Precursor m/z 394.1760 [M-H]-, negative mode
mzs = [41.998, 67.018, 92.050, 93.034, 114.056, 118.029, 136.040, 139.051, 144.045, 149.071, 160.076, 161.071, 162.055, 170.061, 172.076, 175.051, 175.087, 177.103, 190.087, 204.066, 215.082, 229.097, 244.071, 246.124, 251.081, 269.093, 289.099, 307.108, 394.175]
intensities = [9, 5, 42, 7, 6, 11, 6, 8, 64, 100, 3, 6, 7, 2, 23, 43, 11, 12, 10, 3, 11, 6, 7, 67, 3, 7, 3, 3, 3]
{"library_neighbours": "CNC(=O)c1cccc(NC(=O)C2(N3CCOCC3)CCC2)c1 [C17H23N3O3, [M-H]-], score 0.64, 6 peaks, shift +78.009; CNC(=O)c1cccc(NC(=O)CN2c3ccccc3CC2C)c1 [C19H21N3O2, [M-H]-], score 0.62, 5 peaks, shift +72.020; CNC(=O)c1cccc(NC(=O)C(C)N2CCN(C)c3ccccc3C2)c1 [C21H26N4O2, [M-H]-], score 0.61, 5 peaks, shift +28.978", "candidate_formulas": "C15H27F6N3S (+0.7 ppm), C18H29F3NO3P (-1.1 ppm), C22H25N3O4 (-3.1 ppm), C18H29N5OS2 (+4.9 ppm); 43 CHNOPSFCl formulas within 5 ppm", "formula": "C22H25N3O4", "fragments": "246.124 C13H16N3O2-; 175.051 C9H7N2O2-; 149.071 C8H9N2O-; 144.045 C9H6NO-; 92.050 C6H6N-", "smiles": "CCOc1ccccc1C(=O)N1CCCC1C(=O)Nc1cccc(C(=O)NC)c1", "instrument": "Orbitrap ID-X", "collision_energy": "NCE 45%"}
